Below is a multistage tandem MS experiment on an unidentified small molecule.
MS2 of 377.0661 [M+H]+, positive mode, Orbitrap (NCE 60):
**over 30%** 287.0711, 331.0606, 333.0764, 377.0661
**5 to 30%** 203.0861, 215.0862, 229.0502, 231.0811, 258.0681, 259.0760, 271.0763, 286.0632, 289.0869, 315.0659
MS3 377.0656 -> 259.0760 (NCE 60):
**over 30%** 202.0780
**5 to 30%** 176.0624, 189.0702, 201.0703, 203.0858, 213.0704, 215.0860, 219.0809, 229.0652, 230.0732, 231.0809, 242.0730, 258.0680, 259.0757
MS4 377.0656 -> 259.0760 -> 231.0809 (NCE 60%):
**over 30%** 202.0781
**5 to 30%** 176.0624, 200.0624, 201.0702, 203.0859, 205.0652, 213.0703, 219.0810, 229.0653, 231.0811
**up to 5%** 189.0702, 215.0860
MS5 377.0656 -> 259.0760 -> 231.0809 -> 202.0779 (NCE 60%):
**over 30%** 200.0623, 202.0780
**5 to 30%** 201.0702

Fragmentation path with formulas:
C21H13O7+ -(C3H2O5)-> C18H11O2+ -(CO)-> C17H11O+ -(CHO)-> C16H10+
Provide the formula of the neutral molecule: C21H12O7. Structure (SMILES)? O=C(O)c1ccc2c(c1)C(=O)OC21c2ccc(O)cc2Oc2cc(O)ccc21. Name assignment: 5-Carboxyfluorescein.
